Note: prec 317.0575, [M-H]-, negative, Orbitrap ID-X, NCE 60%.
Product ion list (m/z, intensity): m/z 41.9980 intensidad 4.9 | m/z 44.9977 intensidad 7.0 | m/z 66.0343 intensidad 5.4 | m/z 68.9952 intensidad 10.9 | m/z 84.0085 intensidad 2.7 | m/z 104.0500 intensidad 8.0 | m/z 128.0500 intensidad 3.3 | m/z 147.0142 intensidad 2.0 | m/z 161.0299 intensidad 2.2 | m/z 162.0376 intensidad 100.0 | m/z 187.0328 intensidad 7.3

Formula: C13H13F3N2O2S
Smiles: Cc1ccc(-c2c[nH]cc2C(=O)NCC(O)C(F)(F)F)s1
